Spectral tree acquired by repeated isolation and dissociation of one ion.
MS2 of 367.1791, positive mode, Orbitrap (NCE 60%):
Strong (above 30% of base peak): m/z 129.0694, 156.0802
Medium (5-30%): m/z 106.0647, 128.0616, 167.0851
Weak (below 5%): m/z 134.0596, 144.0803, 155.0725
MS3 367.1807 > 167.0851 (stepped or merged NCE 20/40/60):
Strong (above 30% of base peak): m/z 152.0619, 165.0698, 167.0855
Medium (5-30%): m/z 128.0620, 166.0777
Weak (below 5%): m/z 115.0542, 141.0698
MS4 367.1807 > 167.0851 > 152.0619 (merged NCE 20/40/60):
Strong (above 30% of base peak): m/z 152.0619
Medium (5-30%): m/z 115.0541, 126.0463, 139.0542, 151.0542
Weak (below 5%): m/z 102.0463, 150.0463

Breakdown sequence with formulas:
C25H23N2O+ -(C12H12N2O)-> C13H11+ -(CH3)-> C12H8+
{"adduct": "[M+H]+", "formula": "C25H22N2O", "smiles": "c12ccccc1[nH]c1c2CN(C(=O)C(c2ccccc2)c2ccccc2)CC1", "name": "2,2-diphenyl-1-(1,3,4,5-tetrahydro-2H-pyrido[4,3-b]indol-2-yl)ethanone"}
